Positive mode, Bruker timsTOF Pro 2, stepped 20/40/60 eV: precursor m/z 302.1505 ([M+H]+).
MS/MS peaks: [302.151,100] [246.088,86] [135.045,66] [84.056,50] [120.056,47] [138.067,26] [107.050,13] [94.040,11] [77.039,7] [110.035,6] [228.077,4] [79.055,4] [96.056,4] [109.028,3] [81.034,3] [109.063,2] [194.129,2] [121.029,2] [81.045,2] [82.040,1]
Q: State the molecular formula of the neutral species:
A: C16H19N3O3
Q: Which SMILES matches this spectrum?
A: CC(C)Cn1nccc1NC(=O)C1COc2ccccc2O1
